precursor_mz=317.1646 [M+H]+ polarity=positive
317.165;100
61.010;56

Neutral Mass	316.1576
Formula	C21H20N2O
Instrument	Orbitrap ID-X
Collision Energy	merged NCE 20/45/60
